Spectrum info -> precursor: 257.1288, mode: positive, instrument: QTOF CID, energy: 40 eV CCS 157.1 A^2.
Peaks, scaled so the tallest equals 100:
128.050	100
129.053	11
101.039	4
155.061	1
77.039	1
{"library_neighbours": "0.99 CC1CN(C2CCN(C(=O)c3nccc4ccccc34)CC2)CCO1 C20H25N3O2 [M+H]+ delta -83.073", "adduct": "[M+H]+", "formula": "C15H16N2O2", "fragments": "128.050 C9H6N+", "smiles": "CC1COCCN1C(=O)c1nccc2ccccc12"}
